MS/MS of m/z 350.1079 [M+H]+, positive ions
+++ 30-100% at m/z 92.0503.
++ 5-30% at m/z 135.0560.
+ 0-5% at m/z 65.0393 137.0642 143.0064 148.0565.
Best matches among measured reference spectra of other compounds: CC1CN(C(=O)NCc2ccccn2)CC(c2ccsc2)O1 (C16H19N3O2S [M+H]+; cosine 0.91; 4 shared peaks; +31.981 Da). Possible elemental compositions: C10H16F5N5OS (+3.0 ppm), C17H17ClFN3O2 (+3.7 ppm), C11H16FN5O7 (-7.9 ppm), C9H23N3O7S2 (+8.3 ppm); 85 CHNOPSFCl formulas within 10 ppm. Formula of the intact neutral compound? C17H17ClFN3O2. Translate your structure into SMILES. O=C(NCc1ccccn1)N1CCOC(c2ccc(F)c(Cl)c2)C1. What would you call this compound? 2-(3-chloro-4-fluorophenyl)-N-[(pyridin-2-yl)methyl]morpholine-4-carboxamide. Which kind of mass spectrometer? Bruker timsTOF Pro 2. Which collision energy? 60 eV.
